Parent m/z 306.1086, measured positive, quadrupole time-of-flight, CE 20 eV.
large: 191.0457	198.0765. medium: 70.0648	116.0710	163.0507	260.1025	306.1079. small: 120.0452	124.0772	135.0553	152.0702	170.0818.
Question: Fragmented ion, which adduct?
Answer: [M+H]+
Question: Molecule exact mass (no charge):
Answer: 305.1012
Question: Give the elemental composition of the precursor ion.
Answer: C14H16N3O5+
Question: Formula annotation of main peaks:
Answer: 260.1025 C13H14N3O3+; 191.0457 C9H7N2O3+; 163.0507 C8H7N2O2+; 116.0710 C5H10NO2+; 70.0648 C4H8N+
Question: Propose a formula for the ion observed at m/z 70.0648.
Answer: C4H8N+
Question: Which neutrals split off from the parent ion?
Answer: CH2O2 (formic acid (or H2O + CO)) to 260.1025
Question: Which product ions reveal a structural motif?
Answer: 70.0648 = pyrrolinium (proline/pyrrolidine immonium)
Question: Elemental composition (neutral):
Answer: C14H15N3O5
Question: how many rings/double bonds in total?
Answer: 9
Question: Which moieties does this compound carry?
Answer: carboxylic acid, amide, pyrrolidine, furan
Question: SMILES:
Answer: O=C(O)C1CCCN1C(=O)CCc1nc(-c2ccoc2)no1
